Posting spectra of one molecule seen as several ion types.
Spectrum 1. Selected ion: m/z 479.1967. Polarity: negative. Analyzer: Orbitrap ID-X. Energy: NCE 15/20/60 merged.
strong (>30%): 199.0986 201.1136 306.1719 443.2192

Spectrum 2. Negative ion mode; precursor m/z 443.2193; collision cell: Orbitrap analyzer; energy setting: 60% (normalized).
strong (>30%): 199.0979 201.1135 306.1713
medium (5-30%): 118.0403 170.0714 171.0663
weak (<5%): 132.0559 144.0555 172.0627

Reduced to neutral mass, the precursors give 444.2273 from 479.1967 as [M+Cl]-; 444.2266 from 443.2193 as [M-H]-.
1. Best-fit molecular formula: C25H28N6O2
2. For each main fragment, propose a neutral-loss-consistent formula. from the [M-H]- precursor, 306.1713 C18H20N5-; 201.1135 C11H13N4-; 199.0979 C11H11N4-; 171.0663 C9H7N4-; 118.0403 C6H4N3-
3. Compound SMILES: Cc1noc(C)c1CC(=O)N1CCCC2(C1)Nc1cccnc1N=C2NCc1ccccc1
